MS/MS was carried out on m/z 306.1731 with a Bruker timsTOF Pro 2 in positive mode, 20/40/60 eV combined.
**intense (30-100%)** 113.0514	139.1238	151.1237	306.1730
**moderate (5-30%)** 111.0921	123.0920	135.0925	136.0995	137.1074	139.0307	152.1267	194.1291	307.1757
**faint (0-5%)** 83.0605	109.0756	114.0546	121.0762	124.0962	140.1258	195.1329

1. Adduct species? [M+H]+
2. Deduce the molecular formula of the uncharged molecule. C15H20FN5O
3. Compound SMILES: CCc1nn(C)c(CC)c1CNC(=O)Nc1ccncc1F
4. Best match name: 3-[(3,5-diethyl-1-methyl-1H-pyrazol-4-yl)methyl]-1-(3-fluoropyridin-4-yl)urea
